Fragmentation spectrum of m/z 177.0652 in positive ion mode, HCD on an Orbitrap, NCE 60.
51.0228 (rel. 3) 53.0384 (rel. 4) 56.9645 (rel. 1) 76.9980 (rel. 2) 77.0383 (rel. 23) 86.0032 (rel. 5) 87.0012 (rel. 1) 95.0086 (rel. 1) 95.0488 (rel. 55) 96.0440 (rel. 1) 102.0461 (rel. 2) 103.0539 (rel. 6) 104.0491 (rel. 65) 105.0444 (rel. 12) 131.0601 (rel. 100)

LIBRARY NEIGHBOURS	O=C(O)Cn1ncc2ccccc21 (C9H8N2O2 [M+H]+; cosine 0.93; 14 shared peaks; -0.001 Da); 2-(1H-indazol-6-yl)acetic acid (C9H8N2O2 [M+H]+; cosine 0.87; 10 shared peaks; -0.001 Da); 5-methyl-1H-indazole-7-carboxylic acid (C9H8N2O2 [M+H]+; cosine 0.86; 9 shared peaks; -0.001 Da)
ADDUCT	[M+H]+
NEUTRAL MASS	176.0586
CANDIDATE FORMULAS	C4H9ClN6 (+1.1 ppm), C9H8N2O2 (-3.7 ppm)
FORMULA	C9H8N2O2
GROUPS	carboxylic acid; benzene ring; pyrazole
SMILES	O=C(O)Cc1[nH]nc2ccccc12
NAME	2-(1H-indazol-3-yl)acetic acid
